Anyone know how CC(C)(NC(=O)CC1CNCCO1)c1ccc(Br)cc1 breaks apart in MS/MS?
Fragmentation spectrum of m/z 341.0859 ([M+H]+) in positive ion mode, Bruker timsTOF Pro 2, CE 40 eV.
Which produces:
82.0661 ... 2 C5H8N+; 84.0454 ... 72 C4H6NO+; 86.0607 ... 7 C4H8NO+; 110.0604 ... 7 C6H8NO+; 117.0705 ... 7 C9H9+; 118.0787 ... 36 C9H10+; 128.0709 ... 14 C6H10NO2+; 145.0989 ... 3 C6H13N2O2+; 168.9655 ... 65; 196.9967 ... 100 C9H10Br+
Collision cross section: 172.2
